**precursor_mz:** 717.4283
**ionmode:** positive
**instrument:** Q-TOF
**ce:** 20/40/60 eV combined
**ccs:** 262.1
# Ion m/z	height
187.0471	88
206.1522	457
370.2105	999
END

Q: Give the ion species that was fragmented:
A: [2M+Na]+
Q: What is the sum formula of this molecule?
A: C19H29N3O3
Q: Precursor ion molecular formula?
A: C38H58N6NaO6+
Q: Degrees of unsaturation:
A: 7
Q: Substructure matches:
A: alcohol, methoxy, urea, pyridine, pyrrolidine
Q: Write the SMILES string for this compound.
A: C1CC(O)C(C2CCCN2C(=O)NCc2cccc(OC)n2)CC1C
